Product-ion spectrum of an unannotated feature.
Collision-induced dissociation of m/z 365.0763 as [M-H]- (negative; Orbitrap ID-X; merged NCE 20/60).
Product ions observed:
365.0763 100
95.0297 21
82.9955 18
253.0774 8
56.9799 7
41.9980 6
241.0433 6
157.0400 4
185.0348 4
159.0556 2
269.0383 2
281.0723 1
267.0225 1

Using [M-H]-, the arithmetic 365.0763 + 1.0073 gives 366.0836 Da for M.
Formula: C20H15FN2O2S, -0.7 ppm, RDBE 14 (one of 76 candidates at 5 ppm).
Fragment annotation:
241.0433 C13H9N2OS-, loss of C7H5FO
185.0348 C10H5N2O2-, loss of C10H9FS
157.0400 C9H5N2O-, loss of C11H9FOS
95.0297 C6H4F-, loss of C14H10N2O2S
82.9955 C4H3S-, loss of C16H11FN2O2
41.9980 CNO-, loss of C19H14FNOS; cyanate
Cleaved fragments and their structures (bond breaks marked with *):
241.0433 *Nc1ccc2c(c1)N(C(=O)c1cccs1)CC2
185.0348 *C(=O)Nc1ccc2c(c1)N(C(*)=O)CC2
95.0297 *c1ccc(F)cc1
82.9955 *c1cccs1
What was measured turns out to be O=C(Nc1ccc2c(c1)N(C(=O)c1cccs1)CC2)c1ccc(F)cc1, i.e. C20H15FN2O2S.
